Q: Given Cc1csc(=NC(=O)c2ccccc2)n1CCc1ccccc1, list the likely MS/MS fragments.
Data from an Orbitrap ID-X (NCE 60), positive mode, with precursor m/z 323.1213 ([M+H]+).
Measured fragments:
W (≤ 5 %): 53.0383
M (5–30 %): 77.0382; 79.0538; 95.0487; 103.0538
S (> 30 %): 105.0331; 105.0695
